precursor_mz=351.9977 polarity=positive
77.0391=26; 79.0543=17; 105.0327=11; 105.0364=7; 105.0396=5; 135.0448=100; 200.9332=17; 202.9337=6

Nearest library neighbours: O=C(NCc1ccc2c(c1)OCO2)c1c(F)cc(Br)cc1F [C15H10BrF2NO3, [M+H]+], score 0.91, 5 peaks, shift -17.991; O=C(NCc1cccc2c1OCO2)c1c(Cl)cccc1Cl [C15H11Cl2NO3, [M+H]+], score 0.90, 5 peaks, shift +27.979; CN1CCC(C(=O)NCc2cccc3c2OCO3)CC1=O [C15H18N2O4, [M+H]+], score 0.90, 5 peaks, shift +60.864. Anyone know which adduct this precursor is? [M+H]+. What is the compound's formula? C15H11BrFNO3. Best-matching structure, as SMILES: O=C(NCc1ccc2c(c1)OCO2)c1ccc(Br)cc1F. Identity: N-[(1,3-dioxaindan-5-yl)methyl]-4-bromo-2-fluorobenzamide. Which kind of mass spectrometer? Bruker timsTOF Pro 2. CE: 60 eV. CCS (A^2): 245.2.
